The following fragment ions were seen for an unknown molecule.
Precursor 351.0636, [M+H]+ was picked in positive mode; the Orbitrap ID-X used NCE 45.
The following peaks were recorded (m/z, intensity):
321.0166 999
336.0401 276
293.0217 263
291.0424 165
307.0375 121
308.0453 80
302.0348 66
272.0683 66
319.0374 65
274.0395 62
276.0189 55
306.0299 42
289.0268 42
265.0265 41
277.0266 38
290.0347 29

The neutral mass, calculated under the [M+H]+ assumption, is 351.0636 - 1.0073 = 350.0563 Da.
Of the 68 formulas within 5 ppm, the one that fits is C17H15ClO6 (+1.7 ppm, RDBE 10).
Taking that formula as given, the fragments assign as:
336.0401 C16H13ClO6+, loss of a methyl radical (CH3)
321.0166 C15H10ClO6+, loss of C2H6
307.0375 C15H12ClO5+, loss of C2H4O
293.0217 C14H10ClO5+, loss of C3H6O
291.0424 C15H12ClO4+, loss of C2H4O2
Product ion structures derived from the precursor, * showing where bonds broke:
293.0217 *C(=O)C=C(C)C1(*)Oc2c(Cl)c(OC)cc(OC)c2C1=O
Biosynthesis-based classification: Polyketides > Aromatic polyketides
Everything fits Dehydrogriseofulvin, C17H15ClO6, SMILES COC1=CC(=O)C=C(C)C12Oc1c(Cl)c(OC)cc(OC)c1C2=O.
